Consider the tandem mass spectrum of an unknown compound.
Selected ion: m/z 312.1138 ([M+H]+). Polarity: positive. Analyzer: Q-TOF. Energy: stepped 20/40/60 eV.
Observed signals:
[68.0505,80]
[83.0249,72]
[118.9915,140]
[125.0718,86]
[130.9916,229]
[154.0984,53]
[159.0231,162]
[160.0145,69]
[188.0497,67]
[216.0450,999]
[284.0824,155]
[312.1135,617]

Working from [M+H]+: M = 312.1138 - 1.0073 = 311.1065 Da.
Accurate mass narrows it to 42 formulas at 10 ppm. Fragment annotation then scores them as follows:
C9H18FN5O4S +0.5 ppm, 97%
C12H14F5N3O +2.6 ppm, 100%
C12H17N5O3S +4.2 ppm, 100%
Candidates C12H17N5O3S and C12H14F5N3O share identical fragment coverage; final call C12H17N5O3S (+4.2 ppm, RDBE 7).
Identify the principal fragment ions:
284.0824 C10H14N5O3S+, loss of ethylene (C2H4)
216.0450 C7H10N3O3S+, loss of C5H8N2
159.0231 C5H7N2O2S+, loss of C7H11N3O
130.9916 C3H3N2O2S+, loss of C9H15N3O
125.0718 C6H9N2O+, loss of C6H9N3O2S
83.0249 C3H3N2O+, loss of C9H15N3O2S
68.0505 C4H6N+, loss of C8H12N4O3S
Structure: C1C(c2nc(C)no2)CCN1S(=O)(=O)c1ccnn1CC (C12H17N5O3S).
